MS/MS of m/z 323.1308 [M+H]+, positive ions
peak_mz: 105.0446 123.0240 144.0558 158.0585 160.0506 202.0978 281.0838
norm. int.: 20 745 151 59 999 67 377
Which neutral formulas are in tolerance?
C12H20ClF5N2 (0.0 ppm), C12H23ClN4O2S (+1.5 ppm), C18H15FN4O (+1.7 ppm), C18H23FS2 (+3.1 ppm); 27 CHNOPSFCl formulas within 5 ppm
What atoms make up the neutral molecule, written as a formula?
C18H15FN4O
Main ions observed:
281.0838 C15H10FN4O+, 158.0585 C8H6N4+
Moieties:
benzene ring; imidazole; aryl fluoride
SMILES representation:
CCCn1cnc2ccc(-c3noc(-c4ccccc4F)n3)cc21
Identified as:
6-[5-(2-FLUOROPHENYL)-1,2,4-OXADIAZOL-3-YL]-1-PROPYL-1H-1,3-BENZODIAZOLE
MS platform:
Orbitrap ID-X
Which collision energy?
60% (normalized)
